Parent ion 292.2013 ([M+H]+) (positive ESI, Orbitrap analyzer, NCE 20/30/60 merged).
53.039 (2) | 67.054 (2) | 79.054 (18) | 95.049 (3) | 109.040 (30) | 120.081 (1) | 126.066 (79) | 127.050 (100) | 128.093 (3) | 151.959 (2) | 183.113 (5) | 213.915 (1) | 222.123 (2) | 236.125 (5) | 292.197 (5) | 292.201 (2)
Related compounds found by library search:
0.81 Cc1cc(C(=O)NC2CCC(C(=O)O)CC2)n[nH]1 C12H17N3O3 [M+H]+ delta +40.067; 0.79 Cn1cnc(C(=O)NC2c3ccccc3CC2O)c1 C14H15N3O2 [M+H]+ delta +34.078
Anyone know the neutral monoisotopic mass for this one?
291.1947
Which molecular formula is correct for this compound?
C16H25N3O2
Deduced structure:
CCC(CC)n1nc(C)cc1C(=O)NC1C=CC(CO)C1
